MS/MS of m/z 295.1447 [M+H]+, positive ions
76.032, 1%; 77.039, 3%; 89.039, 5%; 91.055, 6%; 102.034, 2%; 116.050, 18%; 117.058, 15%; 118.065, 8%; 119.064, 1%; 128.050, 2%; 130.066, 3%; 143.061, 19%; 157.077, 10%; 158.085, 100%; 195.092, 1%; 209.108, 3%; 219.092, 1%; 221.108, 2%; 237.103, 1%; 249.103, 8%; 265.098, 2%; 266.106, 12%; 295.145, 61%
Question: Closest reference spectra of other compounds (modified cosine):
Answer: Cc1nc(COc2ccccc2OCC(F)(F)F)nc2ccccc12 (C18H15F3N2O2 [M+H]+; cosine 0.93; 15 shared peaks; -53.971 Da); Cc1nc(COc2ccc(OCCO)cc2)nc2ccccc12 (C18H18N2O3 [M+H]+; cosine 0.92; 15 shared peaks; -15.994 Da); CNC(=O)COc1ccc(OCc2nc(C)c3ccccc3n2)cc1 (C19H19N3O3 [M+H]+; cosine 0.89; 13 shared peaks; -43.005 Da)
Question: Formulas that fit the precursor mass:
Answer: C18H18N2O2 (+2.0 ppm), C15H22ClF3 (+4.1 ppm), C13H18F4N2O (+6.5 ppm); 24 CHNOPSFCl formulas within 10 ppm
Question: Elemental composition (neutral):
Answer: C18H18N2O2
Question: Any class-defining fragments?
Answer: 77.039 = phenyl
Question: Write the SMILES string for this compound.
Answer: c1(C)nc(COc2ccccc2OCC)nc2ccccc12
Question: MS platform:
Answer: Bruker timsTOF Pro 2
Question: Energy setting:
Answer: stepped 20/40/60 eV
Question: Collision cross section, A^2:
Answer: 166.0
